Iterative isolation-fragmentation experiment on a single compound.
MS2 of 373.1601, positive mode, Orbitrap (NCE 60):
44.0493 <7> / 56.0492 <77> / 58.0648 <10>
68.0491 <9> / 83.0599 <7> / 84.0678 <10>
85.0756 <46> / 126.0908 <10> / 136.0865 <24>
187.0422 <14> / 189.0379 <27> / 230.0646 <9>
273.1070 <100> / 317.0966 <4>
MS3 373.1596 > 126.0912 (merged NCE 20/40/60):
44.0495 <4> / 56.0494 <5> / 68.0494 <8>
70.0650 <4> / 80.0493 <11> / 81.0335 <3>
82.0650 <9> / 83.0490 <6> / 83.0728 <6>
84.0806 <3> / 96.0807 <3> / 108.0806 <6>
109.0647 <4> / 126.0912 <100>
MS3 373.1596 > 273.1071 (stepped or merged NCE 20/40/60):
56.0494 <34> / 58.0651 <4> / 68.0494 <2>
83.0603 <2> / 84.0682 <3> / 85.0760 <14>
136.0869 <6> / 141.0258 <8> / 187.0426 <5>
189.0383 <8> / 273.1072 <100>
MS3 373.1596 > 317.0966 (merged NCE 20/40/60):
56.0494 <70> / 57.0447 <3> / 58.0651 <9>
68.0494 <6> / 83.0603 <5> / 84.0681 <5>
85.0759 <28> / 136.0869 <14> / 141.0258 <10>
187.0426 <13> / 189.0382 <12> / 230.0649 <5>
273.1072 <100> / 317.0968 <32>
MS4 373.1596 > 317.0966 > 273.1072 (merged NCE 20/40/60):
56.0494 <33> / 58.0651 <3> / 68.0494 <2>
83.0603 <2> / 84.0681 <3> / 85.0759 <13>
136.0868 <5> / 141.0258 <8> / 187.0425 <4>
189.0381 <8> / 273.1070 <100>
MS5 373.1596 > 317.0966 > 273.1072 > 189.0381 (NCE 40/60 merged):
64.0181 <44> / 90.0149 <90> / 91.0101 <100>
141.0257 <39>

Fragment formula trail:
C15H20F3N6O2+ -(C8H8F3N5O)-> C7H12NO+
C15H20F3N6O2+ -(C5H8O2)-> C10H12F3N6+
C15H20F3N6O2+ -(C4H8)-> C11H12F3N6O2+ -(CO2)-> C10H12F3N6+ -(C4H8N2)-> C6H4F3N4+
Q: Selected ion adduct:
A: [M+H]+
Q: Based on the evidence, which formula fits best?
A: C15H19F3N6O2
Q: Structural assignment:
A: CC(C)(C)OC(=O)N1CCN(c2ccc3nnc(C(F)(F)F)n3n2)CC1
